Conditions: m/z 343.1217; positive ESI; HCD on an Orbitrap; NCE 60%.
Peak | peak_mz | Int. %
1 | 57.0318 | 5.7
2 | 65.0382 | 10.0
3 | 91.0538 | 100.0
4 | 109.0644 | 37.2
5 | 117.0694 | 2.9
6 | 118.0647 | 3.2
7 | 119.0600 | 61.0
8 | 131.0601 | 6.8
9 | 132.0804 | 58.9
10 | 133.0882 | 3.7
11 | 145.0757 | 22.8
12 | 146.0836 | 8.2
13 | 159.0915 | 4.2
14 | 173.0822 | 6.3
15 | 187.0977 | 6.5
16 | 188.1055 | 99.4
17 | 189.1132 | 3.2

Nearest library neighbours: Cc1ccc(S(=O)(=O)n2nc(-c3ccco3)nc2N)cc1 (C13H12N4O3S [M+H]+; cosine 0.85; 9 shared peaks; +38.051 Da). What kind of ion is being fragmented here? [M+H]+. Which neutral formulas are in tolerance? C17H18N4O2S (-1.8 ppm), C18H24Cl2O2 (-2.7 ppm), C19H19ClN2O2 (+2.7 ppm), C10H18N10S2 (-3.8 ppm), C11H24Cl2N6S (-4.7 ppm); 35 CHNOPSFCl formulas within 5 ppm. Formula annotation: C17H18N4O2S. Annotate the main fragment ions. 189.1132 C10H13N4+; 188.1055 C10H12N4+; 187.0977 C10H11N4+; 173.0822 C9H9N4+; 91.0538 C7H7+. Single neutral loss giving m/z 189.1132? C7H6O2S. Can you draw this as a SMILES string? Cc1ccc(S(=O)(=O)n2nc(-c3ccc(C)c(C)c3)nc2N)cc1. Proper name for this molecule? 3-(3,4-DIMETHYLPHENYL)-1-(4-METHYLBENZENESULFONYL)-1H-1,2,4-TRIAZOL-5-AMINE.
